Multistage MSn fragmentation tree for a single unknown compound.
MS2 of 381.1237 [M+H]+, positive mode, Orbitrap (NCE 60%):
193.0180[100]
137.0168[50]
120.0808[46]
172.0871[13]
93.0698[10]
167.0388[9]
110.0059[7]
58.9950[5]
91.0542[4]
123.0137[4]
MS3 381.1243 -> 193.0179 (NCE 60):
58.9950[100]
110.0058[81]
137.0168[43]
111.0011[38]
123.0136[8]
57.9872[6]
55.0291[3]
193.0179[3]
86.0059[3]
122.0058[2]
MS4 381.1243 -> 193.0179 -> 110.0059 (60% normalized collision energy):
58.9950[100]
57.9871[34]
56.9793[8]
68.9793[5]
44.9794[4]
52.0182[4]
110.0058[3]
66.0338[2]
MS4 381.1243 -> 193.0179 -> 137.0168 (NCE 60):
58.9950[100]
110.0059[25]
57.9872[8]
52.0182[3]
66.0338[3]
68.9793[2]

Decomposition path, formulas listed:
C17H17N8OS+ -(C10H12N4)-> C7H5N4OS+ -(CN2O)-> C6H5N2S+
- Molecular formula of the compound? C17H16N8OS
- Predicted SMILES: c1(CNC(=O)Nc2cn[nH]c2-c2nccs2)ccccc1Cn1cncn1
